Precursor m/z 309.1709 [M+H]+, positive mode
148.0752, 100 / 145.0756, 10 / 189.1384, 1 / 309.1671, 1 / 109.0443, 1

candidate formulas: C18H20N4O (-0.3 ppm), C8H18F2N10O (+1.0 ppm), C13H20F4N4 (+3.9 ppm); 13 CHNOPSFCl formulas within 5 ppm
formula: C18H20N4O
fragments: 148.0752 C9H10NO+, 145.0756 C9H9N2+
smiles: CN(C)c1ccc(C(=O)NCc2nn(C)c3ccccc23)cc1
name: 4-(DIMETHYLAMINO)-N-[(1-METHYL-1H-INDAZOL-3-YL)METHYL]BENZAMIDE
instrument: Orbitrap ID-X
collision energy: NCE 20
